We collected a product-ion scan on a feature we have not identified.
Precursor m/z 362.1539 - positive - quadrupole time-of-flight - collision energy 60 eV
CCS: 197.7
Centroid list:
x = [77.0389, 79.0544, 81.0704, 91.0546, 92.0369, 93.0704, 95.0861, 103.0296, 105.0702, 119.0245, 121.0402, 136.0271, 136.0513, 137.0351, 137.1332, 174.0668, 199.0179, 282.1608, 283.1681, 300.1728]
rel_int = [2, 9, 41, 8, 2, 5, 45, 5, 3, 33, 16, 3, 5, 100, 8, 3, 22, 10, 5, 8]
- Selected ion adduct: [M+H]+
- Elemental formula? C18H23N3O3S
- Any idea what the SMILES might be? C1CCC2CCC(c3nc(-c4ccnc(S(C)(=O)=O)c4)no3)CC2C1
- Common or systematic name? 4-[5-(decahydronaphthalen-2-yl)-1,2,4-oxadiazol-3-yl]-2-methanesulfonylpyridine
